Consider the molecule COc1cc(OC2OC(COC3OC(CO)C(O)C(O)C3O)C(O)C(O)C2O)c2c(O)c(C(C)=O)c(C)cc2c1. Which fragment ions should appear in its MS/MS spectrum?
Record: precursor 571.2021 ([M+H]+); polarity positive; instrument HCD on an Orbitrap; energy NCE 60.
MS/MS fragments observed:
n | mass | rel. int. [%]
--- | --- | ---
1 | 61.0281 | 4.8
2 | 69.0331 | 10.5
3 | 71.0487 | 4.1
4 | 81.0331 | 6.7
5 | 85.0280 | 36.6
6 | 97.0280 | 10.3
7 | 198.0673 | 4.7
8 | 201.0908 | 22.6
9 | 205.0858 | 17.4
10 | 214.0623 | 15.3
11 | 225.0909 | 6.2
12 | 229.0858 | 100.0
13 | 241.0858 | 14.7
14 | 243.1014 | 8.2
15 | 247.0965 | 12.0
16 | 253.0858 | 10.8
17 | 259.0963 | 4.8
18 | 267.1015 | 11.0
19 | 271.0966 | 13.3
20 | 285.1123 | 4.6
